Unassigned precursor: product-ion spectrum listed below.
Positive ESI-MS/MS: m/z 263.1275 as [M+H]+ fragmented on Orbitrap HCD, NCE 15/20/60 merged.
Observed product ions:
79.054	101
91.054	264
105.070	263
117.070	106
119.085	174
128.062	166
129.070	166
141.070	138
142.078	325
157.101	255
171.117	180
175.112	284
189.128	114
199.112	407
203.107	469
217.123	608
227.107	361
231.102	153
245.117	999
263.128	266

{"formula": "C15H18O4", "name": "Psilostachyin B", "smiles": "C=C1C(=O)OC2C1CCC(C)=C1CCC(=O)OC12C", "reported_from": "Ambrosia tenuifolia, Ambrosia psilostachya, among others"}
